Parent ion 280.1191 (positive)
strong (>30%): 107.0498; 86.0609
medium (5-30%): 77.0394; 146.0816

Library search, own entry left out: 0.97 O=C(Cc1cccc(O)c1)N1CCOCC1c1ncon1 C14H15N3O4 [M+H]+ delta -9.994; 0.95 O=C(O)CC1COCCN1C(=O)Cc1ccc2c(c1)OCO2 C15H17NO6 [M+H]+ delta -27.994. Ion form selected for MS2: [M+H]+. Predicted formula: C14H17NO5. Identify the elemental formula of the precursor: C14H18NO5+. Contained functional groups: carboxylic acid, amide, phenol, benzene ring, morpholine. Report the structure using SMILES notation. N1(C(=O)Cc2ccc(O)cc2)CCOCC1CC(=O)O. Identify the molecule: 2-{4-[2-(4-hydroxyphenyl)acetyl]morpholin-3-yl}acetic acid. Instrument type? Bruker timsTOF Pro 2. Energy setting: 40 eV.
